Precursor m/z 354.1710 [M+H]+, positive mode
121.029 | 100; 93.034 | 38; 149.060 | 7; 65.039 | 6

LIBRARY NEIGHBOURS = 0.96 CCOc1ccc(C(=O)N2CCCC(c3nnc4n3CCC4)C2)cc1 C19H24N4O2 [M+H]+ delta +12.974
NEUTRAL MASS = 353.1627
FORMULA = C21H23NO4
FRAGMENTS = 149.060 C9H9O2+, 121.029 C7H5O2+, 93.034 C6H5O+
SMILES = O=C(c1ccc(OCC)cc1)N1CCC(C(=O)O)(c2ccccc2)CC1
INSTRUMENT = Bruker timsTOF Pro 2
COLLISION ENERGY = 60 eV
CCS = 190.5
